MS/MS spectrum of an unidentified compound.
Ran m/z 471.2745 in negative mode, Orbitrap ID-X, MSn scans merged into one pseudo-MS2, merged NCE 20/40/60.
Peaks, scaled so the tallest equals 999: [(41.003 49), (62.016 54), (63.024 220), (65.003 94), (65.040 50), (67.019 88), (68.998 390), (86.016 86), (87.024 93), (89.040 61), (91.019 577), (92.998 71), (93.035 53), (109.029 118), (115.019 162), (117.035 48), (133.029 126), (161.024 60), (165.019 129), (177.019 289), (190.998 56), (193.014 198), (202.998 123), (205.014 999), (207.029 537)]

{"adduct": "[M-H]-", "formula": "C28H40O6", "smiles": "CC(C)CC(c1c(O)c(C=O)c(O)c(C=O)c1O)C1(C)CCC2C1C1C(CCC2(C)O)C1(C)C", "main_genus": "Eucalyptus"}
